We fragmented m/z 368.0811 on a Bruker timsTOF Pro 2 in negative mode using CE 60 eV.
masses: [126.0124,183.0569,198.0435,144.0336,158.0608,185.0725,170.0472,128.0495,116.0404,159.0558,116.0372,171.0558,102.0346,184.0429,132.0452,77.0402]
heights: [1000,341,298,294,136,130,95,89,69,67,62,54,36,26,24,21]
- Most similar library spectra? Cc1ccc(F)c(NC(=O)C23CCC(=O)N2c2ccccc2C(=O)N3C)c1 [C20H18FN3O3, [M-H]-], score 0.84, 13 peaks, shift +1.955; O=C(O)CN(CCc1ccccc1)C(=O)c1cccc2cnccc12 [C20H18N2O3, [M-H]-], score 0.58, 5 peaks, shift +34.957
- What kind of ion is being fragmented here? [M-H]-
- Which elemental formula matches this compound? C19H16ClN3O3
- Identified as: N-(4-chlorophenyl)-4-methyl-1,5-dioxo-1H,2H,3H,3aH,4H,5H-pyrrolo[1,2-a]quinazoline-3a-carboxamide
- Write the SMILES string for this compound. CN1C(=O)c2ccccc2N2C(=O)CCC12C(=O)Nc1ccc(Cl)cc1
